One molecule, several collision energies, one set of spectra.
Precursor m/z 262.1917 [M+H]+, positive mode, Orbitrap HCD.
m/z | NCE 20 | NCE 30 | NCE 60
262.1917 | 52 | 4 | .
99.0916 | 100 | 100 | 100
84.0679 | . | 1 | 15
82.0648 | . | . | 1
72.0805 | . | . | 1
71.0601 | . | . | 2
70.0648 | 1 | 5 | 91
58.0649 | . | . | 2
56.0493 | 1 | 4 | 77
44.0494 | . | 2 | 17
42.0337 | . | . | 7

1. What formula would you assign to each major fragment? 99.0916 C5H11N2+; 84.0679 C4H8N2+; 70.0648 C4H8N+; 56.0493 C3H6N+; 44.0494 C2H6N+
2. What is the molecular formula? C15H23N3O
3. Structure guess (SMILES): Cc1cc(C)c(NC(=O)CN2CCNCC2)c(C)c1
